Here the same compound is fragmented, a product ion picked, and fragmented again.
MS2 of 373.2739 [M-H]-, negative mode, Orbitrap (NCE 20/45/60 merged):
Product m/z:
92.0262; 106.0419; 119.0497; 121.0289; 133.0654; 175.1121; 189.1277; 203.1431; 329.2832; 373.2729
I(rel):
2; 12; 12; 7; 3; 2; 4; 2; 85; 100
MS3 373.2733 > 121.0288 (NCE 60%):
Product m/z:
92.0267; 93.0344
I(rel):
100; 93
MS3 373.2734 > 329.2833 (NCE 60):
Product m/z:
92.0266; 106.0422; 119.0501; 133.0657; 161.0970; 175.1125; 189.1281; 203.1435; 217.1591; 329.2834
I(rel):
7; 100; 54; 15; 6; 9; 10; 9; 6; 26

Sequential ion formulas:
C24H37O3- -(C17H32O)-> C7H5O2-
C24H37O3- -(CO2)-> C23H37O-
Which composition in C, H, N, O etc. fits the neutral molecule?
C24H38O3
Assigned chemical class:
Benzene and substituted derivatives / Benzoic acids and derivatives
Classification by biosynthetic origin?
Polyketides > Aromatic polyketides
SMILES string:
CCCCCCC=CCCCCCCCCCc1cccc(O)c1C(=O)O
Name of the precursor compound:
Ginkgolic acid C17:1
